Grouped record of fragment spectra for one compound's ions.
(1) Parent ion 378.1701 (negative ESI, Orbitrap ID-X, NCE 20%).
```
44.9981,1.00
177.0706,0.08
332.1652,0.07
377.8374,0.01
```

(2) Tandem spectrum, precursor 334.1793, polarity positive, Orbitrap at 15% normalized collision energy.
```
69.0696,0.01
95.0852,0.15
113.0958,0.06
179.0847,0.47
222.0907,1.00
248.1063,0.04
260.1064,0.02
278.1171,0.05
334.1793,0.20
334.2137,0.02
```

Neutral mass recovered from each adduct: 333.1719 from 378.1701 as [M+HCOO]-; 333.1720 from 334.1793 as [M+H]+.
Formula	C14H27N3O4S
Fragments	from the [M+H]+ precursor, 278.1171 C10H20N3O4S+, 222.0907 C7H16N3O3S+, 179.0847 C6H15N2O2S+, 113.0958 C7H13O+, 95.0852 C7H11+
Smiles	CCS(=O)(=O)N1CCN(C(=O)NC2CCOC(C)(C)C2)CC1
